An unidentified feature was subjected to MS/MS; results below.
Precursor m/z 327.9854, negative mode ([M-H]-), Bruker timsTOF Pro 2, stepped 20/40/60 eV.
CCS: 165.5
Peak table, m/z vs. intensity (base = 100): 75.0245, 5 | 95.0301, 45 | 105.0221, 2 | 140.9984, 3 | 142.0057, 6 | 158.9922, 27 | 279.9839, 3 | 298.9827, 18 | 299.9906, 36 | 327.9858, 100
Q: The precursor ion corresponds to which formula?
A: C13H8ClFNO4S-
Q: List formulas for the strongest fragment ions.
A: 299.9906 C12H8ClFNO3S-, 298.9827 C12H7ClFNO3S-, 158.9922 C6H4FO2S-, 142.0057 C6H5ClNO-, 95.0301 C6H4F-, 75.0245 C6H3-
Q: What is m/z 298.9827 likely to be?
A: C12H7ClFNO3S-
Q: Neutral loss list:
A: CO (carbon monoxide) to 299.9906
Q: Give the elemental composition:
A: C13H9ClFNO4S
Q: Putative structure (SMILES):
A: O=S(=O)(Nc1cc2c(cc1Cl)OCO2)c1ccccc1F
Q: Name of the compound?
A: N-(6-chloro-1,3-dioxaindan-5-yl)-2-fluorobenzene-1-sulfonamide
